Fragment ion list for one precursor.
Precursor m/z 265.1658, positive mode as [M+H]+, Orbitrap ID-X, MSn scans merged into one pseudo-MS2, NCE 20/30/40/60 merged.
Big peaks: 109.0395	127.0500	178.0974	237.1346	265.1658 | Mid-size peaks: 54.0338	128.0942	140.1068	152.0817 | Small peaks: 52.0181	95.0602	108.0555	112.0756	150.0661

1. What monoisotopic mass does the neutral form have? 264.1586
2. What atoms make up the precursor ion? C13H21N4O2+
3. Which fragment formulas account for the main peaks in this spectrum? 237.1346 C11H17N4O2+; 178.0974 C9H12N3O+; 109.0395 C5H5N2O+
4. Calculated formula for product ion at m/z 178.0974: C9H12N3O+
5. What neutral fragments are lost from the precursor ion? C2H4 (ethylene) to 237.1346, C4H9NO (morpholine) to 178.0974
6. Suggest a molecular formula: C13H20N4O2
7. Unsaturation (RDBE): 6
8. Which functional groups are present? amide; tertiary amine; morpholine; pyrrolidine; pyrazole
9. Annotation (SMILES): Cn1ccc(C(=O)N2CCC(N3CCOCC3)C2)n1
